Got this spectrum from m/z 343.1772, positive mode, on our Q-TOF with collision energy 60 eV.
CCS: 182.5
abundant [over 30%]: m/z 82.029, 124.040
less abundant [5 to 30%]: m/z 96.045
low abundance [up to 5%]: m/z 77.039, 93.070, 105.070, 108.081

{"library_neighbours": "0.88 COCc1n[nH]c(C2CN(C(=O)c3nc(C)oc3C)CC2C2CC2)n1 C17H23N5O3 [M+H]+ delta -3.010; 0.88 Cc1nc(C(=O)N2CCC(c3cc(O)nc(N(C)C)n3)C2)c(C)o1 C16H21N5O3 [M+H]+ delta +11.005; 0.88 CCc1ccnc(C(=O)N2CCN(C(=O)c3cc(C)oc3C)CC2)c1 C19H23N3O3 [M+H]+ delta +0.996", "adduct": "[M+H]+", "formula": "C18H22N4O3", "fragments": "124.040 C6H6NO2+, 96.045 C5H6NO+, 82.029 C4H4NO+", "smiles": "Cc1nc(C(=O)N2CC3CCCC3(c3nnc(C4CC4)o3)C2)c(C)o1"}
